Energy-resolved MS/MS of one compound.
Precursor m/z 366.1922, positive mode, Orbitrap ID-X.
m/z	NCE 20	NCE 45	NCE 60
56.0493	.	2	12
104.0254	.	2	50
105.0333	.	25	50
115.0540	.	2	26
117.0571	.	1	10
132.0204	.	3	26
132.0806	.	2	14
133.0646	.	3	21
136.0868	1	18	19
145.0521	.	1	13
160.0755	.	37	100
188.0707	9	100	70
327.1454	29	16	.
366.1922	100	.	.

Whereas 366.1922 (C20H24N5O2+) is the most intense fragment under gentle conditions, 160.0755 (C10H10NO+) prevails under harsh ones.
Which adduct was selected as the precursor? [M+H]+
Annotate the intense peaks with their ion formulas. 188.0707 C11H10NO2+; 160.0755 C10H10NO+; 145.0521 C9H7NO+; 136.0868 C7H10N3+; 132.0806 C9H10N+; 132.0204 C8H4O2+; 105.0333 C7H5O+; 104.0254 C7H4O+
Which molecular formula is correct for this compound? C20H23N5O2
Which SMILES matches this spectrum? O=C(NC1CC1)c1ccc(C(=O)N2CCCN(c3cccnn3)CC2)cc1
